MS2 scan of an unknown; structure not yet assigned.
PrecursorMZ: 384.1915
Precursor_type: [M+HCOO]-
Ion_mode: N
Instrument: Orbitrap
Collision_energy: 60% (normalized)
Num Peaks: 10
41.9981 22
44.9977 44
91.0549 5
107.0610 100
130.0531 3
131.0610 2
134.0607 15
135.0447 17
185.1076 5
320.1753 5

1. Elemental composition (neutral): C20H25N3O2
2. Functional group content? amide; aniline nitrogen; benzene ring
3. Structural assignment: O=C(CCCCCNC(=O)c1ccc(C)cc1)Nc1ccccc1N
